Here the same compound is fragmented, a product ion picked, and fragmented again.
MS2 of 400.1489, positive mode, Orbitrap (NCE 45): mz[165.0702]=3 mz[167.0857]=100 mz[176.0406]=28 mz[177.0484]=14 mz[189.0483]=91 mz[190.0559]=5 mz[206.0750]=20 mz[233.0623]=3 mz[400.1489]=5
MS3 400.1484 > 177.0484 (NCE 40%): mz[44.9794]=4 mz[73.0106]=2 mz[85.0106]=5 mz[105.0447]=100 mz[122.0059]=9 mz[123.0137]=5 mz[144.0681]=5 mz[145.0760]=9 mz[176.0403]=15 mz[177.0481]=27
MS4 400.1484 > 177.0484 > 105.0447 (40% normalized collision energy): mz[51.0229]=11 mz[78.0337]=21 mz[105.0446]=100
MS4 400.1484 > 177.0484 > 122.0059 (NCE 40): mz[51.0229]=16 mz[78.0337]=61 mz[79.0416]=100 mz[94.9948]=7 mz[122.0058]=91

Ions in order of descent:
C24H22N3OS+ -(C15H13NO)-> C9H9N2S+ -(C3H5N)-> C6H4NS+
- Note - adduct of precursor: [M+H]+
- Elemental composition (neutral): C24H21N3OS
- Classification: Benzene and substituted derivatives / Diphenylmethanes
- Elucidated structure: O=C(NCCc1csc(-c2ccncc2)n1)C(c1ccccc1)c1ccccc1
